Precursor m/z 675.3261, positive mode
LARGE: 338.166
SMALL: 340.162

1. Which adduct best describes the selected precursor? [2M+H]+
2. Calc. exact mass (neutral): 337.1590
3. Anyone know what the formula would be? C20H20FN3O
4. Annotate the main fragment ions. 338.166 C20H21FN3O+
5. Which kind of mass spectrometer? Bruker timsTOF Pro 2
6. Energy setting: 40 eV
7. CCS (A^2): 264.8
